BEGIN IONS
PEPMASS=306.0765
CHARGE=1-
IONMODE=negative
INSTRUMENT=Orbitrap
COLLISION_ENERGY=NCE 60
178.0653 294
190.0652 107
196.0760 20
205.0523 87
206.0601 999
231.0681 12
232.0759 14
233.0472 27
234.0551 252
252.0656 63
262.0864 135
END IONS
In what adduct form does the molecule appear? [M-H]-. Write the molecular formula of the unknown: C18H13NO4. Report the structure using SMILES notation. O=C(O)c1cc(-c2ccc3c(c2)OCCO3)nc2ccccc12.
